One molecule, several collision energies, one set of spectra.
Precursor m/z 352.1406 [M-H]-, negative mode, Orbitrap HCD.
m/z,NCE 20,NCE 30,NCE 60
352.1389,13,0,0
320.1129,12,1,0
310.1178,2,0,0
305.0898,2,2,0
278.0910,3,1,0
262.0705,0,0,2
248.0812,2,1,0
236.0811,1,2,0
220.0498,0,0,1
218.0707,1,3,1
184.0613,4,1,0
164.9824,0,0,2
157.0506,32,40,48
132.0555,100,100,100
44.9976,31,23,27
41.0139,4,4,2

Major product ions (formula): 320.1129 C17H14N5O2-, 132.0555 C7H6N3-
MolecularFormula: C18H19N5O3
Structure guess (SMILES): COc1cc(OC)c(C2N=C(N)Nc3nc4ccccc4n32)cc1OC
Which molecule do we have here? 4-(2,4,5-trimethoxyphenyl)-1,4-dihydro[1,3,5]triazino[1,2-a]benzimidazol-2-amine
